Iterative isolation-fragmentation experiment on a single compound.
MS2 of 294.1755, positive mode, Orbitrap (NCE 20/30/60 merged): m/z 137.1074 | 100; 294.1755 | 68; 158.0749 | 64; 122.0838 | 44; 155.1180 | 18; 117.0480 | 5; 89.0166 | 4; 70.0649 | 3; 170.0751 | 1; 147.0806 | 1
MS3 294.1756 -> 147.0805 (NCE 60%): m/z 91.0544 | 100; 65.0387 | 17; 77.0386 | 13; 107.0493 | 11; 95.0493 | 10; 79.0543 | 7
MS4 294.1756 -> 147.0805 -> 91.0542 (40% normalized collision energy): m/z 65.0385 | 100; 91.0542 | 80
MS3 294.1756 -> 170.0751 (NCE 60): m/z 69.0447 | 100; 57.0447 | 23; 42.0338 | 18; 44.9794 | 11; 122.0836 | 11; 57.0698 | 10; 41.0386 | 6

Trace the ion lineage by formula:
C14H24N5S+ -(C7H12N2)-> C7H12N3S+
- Fragmented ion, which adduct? [M+H]+
- What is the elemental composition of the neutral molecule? C14H23N5S
- Molecular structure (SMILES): CCCc1nsc(N(C)Cc2cc(C(C)(C)C)n[nH]2)n1
